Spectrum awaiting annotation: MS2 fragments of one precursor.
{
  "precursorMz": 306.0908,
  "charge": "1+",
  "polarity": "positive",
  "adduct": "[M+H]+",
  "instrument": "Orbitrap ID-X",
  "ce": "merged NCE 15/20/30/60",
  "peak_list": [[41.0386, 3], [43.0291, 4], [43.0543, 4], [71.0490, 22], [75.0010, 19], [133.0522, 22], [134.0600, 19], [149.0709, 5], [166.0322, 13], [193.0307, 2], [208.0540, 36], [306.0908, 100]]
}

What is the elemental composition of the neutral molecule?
C14H15N3O3S
Which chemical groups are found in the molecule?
amide; methoxy; benzene ring
Deduced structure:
O=C(Nc1nnc(-c2ccc(OC)cc2)s1)C1CCCO1
